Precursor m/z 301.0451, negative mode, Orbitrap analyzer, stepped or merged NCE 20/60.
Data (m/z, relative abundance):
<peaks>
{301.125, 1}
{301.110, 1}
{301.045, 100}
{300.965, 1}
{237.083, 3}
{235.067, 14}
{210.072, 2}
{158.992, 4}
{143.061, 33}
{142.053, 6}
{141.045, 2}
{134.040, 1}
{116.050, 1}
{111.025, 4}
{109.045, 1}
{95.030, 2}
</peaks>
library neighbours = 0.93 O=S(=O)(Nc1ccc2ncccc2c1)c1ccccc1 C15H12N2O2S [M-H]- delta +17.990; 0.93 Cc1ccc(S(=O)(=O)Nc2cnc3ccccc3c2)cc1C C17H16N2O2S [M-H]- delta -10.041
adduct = [M-H]-
formula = C15H11FN2O2S
rdbe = 11
smiles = c1(NS(=O)(=O)c2ccc(F)cc2)cnc2ccccc2c1
name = 4-FLUORO-N-(QUINOLIN-3-YL)BENZENESULFONAMIDE
